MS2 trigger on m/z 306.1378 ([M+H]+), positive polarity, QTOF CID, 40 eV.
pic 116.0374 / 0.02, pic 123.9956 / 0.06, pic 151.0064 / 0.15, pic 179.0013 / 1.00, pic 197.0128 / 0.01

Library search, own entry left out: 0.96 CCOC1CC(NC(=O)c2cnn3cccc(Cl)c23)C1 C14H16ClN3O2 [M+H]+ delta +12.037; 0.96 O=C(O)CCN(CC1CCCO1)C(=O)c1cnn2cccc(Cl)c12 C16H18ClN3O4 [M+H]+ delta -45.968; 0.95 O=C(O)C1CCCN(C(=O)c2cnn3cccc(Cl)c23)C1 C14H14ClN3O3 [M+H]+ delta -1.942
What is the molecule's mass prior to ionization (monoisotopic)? 305.1295
Formulas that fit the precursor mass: C8H18F3N5O4 (-1.9 ppm), C16H20ClN3O (+3.4 ppm), C15H20N3O2P (+4.0 ppm), C11H17F6N3 (-7.0 ppm), C19H16FN3 (-7.5 ppm); 29 CHNOPSFCl formulas within 10 ppm
MolecularFormula: C16H20ClN3O
Top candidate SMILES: CCCC1(CNC(=O)c2cc3cc(Cl)ccn3n2)CCC1
